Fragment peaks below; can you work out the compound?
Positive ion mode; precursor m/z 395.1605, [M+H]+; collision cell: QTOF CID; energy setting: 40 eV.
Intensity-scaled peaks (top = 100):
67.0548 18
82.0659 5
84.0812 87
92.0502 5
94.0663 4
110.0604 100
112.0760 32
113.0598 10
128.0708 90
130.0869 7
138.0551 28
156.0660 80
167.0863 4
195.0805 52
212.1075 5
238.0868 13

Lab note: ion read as [M+H]+, so M = 395.1605 - 1.0073 = 394.1532 Da.
Note: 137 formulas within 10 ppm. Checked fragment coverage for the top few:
C15H22N8O3S -0.8 ppm, 100%
C22H22N2O5 +0.9 ppm, 100%
C12H20F2N8O5 +1.9 ppm, 100%
Equal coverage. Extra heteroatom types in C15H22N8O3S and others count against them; C22H22N2O5 stands (+0.9 ppm, RDBE 13).
Interpreting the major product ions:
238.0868 C15H12NO2+, loss of C7H11NO3
195.0805 C14H11O+, loss of C8H12N2O4
156.0660 C7H10NO3+, loss of C15H13NO2
138.0551 C7H8NO2+, loss of C15H15NO3
128.0708 C6H10NO2+, loss of C16H13NO3
112.0760 C6H10NO+, loss of C16H13NO4
110.0604 C6H8NO+, loss of C16H15NO4
84.0812 C5H10N+, loss of C17H13NO5; tetrahydropyridinium (piperidine type)
67.0548 C5H7+, loss of C17H16N2O5
Conclusion: 1-({[3-(2,3-dihydro-1-benzofuran-5-yl)phenyl]carbamoyl}carbonyl)piperidine-4-carboxylic acid, C22H22N2O5, O=C(Nc1cccc(-c2ccc3c(c2)CCO3)c1)C(=O)N1CCC(C(=O)O)CC1.
